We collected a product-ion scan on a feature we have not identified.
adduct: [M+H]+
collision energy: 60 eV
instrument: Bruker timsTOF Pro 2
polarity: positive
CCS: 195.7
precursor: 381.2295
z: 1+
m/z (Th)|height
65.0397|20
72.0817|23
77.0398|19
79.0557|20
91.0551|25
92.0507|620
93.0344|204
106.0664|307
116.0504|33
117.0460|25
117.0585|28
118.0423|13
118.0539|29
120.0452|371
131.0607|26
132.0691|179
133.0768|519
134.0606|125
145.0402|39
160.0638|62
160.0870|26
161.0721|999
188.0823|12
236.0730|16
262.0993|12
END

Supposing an [M+H]+ ion, M works out to 381.2295 - 1.0073 = 380.2222 Da.
Elemental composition C22H28N4O2 (+2.6 ppm, RDBE 11), picked from 43 formulas within 10 ppm.
Assign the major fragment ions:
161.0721 C9H9N2O+, loss of C13H20N2O
133.0768 C8H9N2+, loss of C14H20N2O2
120.0452 C7H6NO+, loss of C15H23N3O
106.0664 C7H8N+, loss of C15H21N3O2
92.0507 C6H6N+, loss of C16H23N3O2
Pieces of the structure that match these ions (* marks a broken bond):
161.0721 *C(=O)c1cnc(C)nc1C1CC1
133.0768 *c1cnc(C)nc1C1CC1
Conclusion: 4-cyclopropyl-N-[2-(2-methoxyphenyl)-2-(pyrrolidin-1-yl)ethyl]-2-methylpyrimidine-5-carboxamide, C22H28N4O2, COc1ccccc1C(CNC(=O)c1cnc(C)nc1C1CC1)N1CCCC1.
Be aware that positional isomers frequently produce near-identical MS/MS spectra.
